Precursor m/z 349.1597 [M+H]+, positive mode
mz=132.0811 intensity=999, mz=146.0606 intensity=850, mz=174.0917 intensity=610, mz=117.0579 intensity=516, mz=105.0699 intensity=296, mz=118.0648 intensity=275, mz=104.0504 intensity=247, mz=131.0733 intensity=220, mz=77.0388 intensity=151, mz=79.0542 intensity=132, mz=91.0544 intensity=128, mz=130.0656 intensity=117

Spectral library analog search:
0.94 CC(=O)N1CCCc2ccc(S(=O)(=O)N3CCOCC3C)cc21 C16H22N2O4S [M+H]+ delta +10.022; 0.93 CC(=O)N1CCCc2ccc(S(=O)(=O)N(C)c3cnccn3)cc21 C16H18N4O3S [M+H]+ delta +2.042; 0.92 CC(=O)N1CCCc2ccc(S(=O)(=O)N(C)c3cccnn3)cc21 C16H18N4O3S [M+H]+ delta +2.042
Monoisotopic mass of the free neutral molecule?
348.1508
Q: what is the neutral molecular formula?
C18H24N2O3S
Count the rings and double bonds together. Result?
8
Candidate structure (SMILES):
CC(=O)N1CCCc2ccc(S(=O)(=O)NCC3CC=CCC3)cc21
Which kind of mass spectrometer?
Bruker timsTOF Pro 2
Which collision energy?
60 eV
CCS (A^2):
190.4
